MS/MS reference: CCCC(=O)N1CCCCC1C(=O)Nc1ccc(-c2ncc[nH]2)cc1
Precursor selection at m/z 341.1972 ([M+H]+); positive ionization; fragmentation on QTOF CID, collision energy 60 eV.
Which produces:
strong (>30%): 84.082 [C5H10N+] 160.088 [C9H10N3+]
medium (5-30%): 119.061 [C7H7N2+]
weak (<5%): 132.069 133.077 [C8H9N2+] 143.061 [C9H7N2+] 186.067 [C10H8N3O+]
CCS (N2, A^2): 194.0
